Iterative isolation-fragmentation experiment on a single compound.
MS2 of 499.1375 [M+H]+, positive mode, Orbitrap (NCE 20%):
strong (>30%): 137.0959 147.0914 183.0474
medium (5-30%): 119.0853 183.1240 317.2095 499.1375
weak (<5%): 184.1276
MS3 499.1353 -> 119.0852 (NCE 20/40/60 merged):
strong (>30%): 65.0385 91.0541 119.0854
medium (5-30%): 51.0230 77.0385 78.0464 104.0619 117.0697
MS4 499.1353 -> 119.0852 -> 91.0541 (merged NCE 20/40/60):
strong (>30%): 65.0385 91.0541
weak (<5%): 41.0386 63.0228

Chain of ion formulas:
C25H27N2O5S2+ -(C16H16N2O5S2)-> C9H11+ -(C2H4)-> C7H7+
{"formula": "C25H26N2O5S2", "smiles": "Cc1cc(C)c(C)cc1S(=O)(=O)n1c(=O)n(S(=O)(=O)c2cc(C)c(C)cc2C)c2ccccc21"}
